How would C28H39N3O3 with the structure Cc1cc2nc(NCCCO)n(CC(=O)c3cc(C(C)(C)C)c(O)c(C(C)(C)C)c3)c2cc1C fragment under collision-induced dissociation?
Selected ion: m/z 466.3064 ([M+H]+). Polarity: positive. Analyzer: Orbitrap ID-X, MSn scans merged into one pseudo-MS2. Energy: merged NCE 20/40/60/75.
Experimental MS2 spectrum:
(95.0491,11%) / (103.0542,7%) / (131.0603,28%) / (132.0682,18%) / (145.0760,16%) [C9H9N2+] / (146.0712,15%) / (146.0838,12%) [C9H10N2+] / (147.0916,100%) [C9H11N2+] / (159.0917,8%) [C10H11N2+] / (160.0995,12%) [C10H12N2+] / (161.0947,14%) [C9H11N3+] / (174.1026,82%) [C10H12N3+] / (175.0867,12%) / (175.1104,38%) [C10H13N3+] / (186.1026,9%) [C11H12N3+] / (188.1182,8%) [C11H14N3+] / (202.1339,65%) [C12H16N3+] / (203.1431,8%) [C14H19O+] / (233.1536,34%) [C15H21O2+] / (466.3061,49%) [C28H40N3O3+]
